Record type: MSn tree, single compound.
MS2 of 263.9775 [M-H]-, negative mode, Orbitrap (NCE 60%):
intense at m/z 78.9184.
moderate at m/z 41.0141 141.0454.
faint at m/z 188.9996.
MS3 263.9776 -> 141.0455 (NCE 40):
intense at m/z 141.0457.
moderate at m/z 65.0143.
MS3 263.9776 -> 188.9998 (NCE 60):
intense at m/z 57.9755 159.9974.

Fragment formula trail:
C10H7BrN3O- -(CH2BrNO)-> C9H5N2-
{"formula": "C10H8BrN3O", "class": "Pyrimidines and pyrimidine derivatives", "smiles": "Nc1nc(=O)c(Br)c(-c2ccccc2)[nH]1"}
